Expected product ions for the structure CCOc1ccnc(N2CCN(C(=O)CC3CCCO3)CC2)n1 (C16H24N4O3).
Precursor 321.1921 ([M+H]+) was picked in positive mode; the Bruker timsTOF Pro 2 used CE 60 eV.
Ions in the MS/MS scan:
70.029 7
70.065 3
71.049 16
95.024 14
96.045 13
110.071 7
112.051 5
121.040 6
136.051 4
138.067 100
164.082 14
165.080 4
